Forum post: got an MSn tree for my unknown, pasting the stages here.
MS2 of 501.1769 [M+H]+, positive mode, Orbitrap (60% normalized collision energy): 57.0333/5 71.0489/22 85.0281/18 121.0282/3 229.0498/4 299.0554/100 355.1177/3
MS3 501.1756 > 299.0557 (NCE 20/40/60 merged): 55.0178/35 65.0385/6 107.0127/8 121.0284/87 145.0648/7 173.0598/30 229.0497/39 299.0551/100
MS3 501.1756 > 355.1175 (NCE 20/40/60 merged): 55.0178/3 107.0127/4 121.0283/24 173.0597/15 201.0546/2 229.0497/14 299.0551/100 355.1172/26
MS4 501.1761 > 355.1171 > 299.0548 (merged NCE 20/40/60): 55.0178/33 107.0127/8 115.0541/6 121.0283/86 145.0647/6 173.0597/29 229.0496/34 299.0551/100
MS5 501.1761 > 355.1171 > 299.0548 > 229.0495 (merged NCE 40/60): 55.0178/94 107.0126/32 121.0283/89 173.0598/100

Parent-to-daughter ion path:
C26H29O10+ -(C10H18O4)-> C16H11O6+
C26H29O10+ -(C6H10O4)-> C20H19O6+ -(C4H8)-> C16H11O6+ -(C3H2O2)-> C13H9O4+
Q: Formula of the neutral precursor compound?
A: C26H28O10
Q: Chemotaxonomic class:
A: Phenylpropanoids and polyketides / Flavonoids
Q: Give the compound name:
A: Baohuoside II
Q: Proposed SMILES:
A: C(Cc1c(O)cc(O)c2c(=O)c(OC3OC(C)C(O)C(O)C3O)c(-c3ccc(O)cc3)oc12)=C(C)C
Q: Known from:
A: Epimedium sagittatum, Epimedium wushanense and 5 more
